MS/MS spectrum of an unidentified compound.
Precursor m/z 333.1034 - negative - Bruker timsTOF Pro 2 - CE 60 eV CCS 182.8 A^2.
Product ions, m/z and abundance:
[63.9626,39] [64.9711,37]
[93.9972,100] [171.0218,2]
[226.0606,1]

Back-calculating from [M-H]-, 333.1034 + 1.0073 yields a neutral mass of 334.1107 Da.
Formula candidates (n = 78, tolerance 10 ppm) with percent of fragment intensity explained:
C15H18N4O3S +2.1 ppm, 100%
C13H23N2O4PS -2.8 ppm, 100%
C14H23ClN2O3S -3.3 ppm, 100%
Candidate C15H18N4O3S preferred (+2.1 ppm, RDBE 9); candidates such as C13H23N2O4PS achieve the same coverage only with more heteroatom kinds.
How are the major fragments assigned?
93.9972 CH4NO2S-, loss of C14H13N3O
64.9711 HO2S-, loss of C15H16N4O
63.9626 O2S-, loss of C15H17N4O
Which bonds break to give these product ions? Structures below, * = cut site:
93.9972 *S(=O)(=O)NC
Formula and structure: C15H18N4O3S; CCC(NC(=O)c1ccc(S(=O)(=O)NC)nc1)c1ccccn1
